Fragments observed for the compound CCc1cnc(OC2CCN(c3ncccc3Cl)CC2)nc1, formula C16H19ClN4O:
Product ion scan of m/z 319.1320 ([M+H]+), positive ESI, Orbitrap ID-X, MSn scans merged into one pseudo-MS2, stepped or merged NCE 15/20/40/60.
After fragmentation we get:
strong (>30%): 195.068 141.021
medium (5-30%): 167.037 130.005 111.995 76.018 55.054
weak (<5%): 193.053 105.045 84.984 78.034 51.023
